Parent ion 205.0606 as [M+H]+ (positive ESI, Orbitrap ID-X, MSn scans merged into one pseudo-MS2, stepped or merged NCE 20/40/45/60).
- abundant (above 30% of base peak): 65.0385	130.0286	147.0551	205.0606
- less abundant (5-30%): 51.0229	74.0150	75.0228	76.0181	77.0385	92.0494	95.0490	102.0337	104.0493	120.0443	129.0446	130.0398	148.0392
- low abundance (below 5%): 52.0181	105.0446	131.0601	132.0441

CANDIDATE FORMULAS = C8H10F2N2S (+0.2 ppm), C10H8N2O3 (-0.8 ppm), C6H12F3O2P (+3.1 ppm); 5 CHNOPSFCl formulas within 5 ppm
FORMULA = C10H8N2O3
PRECURSOR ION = C10H9N2O3+
FRAGMENTS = 147.0551 C8H7N2O+; 130.0286 C8H4NO+; 129.0446 C8H5N2+
DIAGNOSTIC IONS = 77.0385 = phenyl
CLASS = Organoheterocyclic compounds / Diazanaphthalenes
SMILES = O=C(O)Cn1cnc2ccccc2c1=O
